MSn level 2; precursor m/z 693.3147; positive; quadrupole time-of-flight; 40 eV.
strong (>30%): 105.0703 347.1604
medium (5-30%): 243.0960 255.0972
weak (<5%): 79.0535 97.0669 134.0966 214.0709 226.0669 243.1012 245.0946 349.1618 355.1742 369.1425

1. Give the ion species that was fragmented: [2M+H]+
2. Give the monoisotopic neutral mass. 346.1529
3. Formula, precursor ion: C36H45N4O10+
4. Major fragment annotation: 347.1604 C18H23N2O5+, 255.0972 C11H15N2O5+, 243.0960 C10H15N2O5+, 105.0703 C8H9+
5. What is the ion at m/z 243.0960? C10H15N2O5+
6. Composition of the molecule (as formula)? C18H22N2O5
7. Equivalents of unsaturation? 9
8. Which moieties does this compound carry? carboxylic acid; amide; lactam; benzene ring; morpholine
9. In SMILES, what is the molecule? Cc1ccc(CN2CC(C(=O)N3CCOC(C(=O)O)C3)CC2=O)cc1
